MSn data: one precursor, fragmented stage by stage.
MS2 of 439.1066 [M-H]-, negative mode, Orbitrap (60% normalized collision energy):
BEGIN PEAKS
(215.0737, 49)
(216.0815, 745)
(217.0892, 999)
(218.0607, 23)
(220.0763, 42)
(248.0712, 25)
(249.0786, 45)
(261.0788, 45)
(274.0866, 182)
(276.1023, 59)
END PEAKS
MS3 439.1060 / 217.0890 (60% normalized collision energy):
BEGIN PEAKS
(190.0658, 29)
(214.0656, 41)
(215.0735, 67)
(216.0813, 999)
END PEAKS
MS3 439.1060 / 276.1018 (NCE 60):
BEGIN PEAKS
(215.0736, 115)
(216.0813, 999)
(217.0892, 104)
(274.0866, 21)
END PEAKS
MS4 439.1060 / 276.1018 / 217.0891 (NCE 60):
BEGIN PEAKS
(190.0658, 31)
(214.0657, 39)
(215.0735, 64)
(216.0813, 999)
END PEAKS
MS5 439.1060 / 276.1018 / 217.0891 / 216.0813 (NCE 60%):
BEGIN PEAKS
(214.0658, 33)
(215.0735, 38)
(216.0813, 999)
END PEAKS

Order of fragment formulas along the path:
C23H20ClN2O5-, minus C7H9ClNO5 gives C16H11N-
FORMULA: C23H21ClN2O5
CLASS: Alkaloids and derivatives / Harmala alkaloids
SMILES: COC(=O)c1ccc(C2c3[nH]c4ccccc4c3CC(C(=O)OC)N2C(=O)CCl)cc1
NAME: RSL3
